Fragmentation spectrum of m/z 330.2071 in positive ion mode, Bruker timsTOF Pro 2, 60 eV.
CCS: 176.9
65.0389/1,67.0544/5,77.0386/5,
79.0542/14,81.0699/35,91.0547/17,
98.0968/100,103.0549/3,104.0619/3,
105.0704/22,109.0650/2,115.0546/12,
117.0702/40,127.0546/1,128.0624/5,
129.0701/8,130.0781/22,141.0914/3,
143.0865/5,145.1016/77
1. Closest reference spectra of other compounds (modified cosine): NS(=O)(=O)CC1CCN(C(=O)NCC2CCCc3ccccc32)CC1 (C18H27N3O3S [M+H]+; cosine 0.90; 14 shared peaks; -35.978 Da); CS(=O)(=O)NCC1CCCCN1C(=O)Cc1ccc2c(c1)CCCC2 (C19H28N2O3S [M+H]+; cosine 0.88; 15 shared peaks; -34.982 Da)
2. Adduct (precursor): [M+H]+
3. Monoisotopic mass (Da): 329.1991
4. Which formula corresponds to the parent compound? C20H27NO3
5. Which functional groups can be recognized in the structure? ester; amide; methoxy; benzene ring
6. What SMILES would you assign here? COC(=O)C1(NC(=O)Cc2ccc3c(c2)CCCC3)CCCCC1
